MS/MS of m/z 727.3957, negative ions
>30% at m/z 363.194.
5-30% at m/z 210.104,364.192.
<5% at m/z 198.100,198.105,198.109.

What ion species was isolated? [2M-H]-. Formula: C20H24N6O. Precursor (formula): C40H47N12O2-. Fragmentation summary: 363.194 C20H23N6O-, 210.104 C13H12N3-. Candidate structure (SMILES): CCc1cc(C(=O)N2CCC(c3cc(-c4ccncc4)[nH]n3)CC2)n(C)n1. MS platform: Bruker timsTOF Pro 2. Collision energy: 60 eV. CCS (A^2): 284.8.
